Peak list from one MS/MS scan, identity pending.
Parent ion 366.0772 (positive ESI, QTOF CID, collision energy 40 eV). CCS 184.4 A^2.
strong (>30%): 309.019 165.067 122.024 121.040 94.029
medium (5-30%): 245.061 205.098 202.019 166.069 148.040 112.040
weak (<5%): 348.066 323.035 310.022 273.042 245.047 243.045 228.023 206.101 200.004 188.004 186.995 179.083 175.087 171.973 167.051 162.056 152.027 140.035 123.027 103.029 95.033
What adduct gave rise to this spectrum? [M+H]+
Anyone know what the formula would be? C17H17Cl2N3O2
Assigned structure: CC1CN(c2cc(Cl)ccc2Cl)CCN1C(=O)c1cccc(=O)[nH]1
